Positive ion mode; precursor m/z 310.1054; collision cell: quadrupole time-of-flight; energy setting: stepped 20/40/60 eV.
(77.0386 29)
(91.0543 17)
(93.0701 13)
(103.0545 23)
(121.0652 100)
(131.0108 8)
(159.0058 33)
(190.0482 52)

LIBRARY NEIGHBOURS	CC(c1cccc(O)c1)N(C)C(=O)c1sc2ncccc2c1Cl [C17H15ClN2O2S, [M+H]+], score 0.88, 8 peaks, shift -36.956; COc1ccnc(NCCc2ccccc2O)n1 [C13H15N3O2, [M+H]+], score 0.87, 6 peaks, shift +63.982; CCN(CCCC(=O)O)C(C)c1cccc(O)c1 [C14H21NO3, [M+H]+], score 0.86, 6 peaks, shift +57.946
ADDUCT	[M+H]+
CANDIDATE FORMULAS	C11H20FN3O2S2 (+0.1 ppm), C12H20ClNO6 (+0.7 ppm), C16H14F3NO2 (+1.5 ppm), C12H21Cl2N3O2 (-9.6 ppm); 49 CHNOPSFCl formulas within 10 ppm
FORMULA	C16H14F3NO2
FRAGMENTS	190.0482 C8H7F3NO+; 159.0058 C7H2F3O+; 121.0652 C8H9O+; 103.0545 C8H7+; 77.0386 C6H5+
DIAGNOSTIC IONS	91.0543 = benzyl/tropylium; 77.0386 = phenyl
SMILES	CC(c1cccc(O)c1)N(C)C(=O)c1ccc(F)c(F)c1F
